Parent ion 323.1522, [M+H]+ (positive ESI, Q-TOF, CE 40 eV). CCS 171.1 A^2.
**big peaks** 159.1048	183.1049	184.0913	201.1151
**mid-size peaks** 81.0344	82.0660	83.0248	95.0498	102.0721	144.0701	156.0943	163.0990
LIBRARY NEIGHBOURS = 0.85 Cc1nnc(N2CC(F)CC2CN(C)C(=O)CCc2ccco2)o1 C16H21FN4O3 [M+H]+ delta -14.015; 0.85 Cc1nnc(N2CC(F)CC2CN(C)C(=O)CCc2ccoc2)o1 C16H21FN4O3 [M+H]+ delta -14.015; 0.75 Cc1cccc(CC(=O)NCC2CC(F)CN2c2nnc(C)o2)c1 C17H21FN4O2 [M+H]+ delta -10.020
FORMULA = C15H19FN4O3
SMILES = Cc1nnc(N2CC(F)CC2CNC(=O)CCc2ccoc2)o1
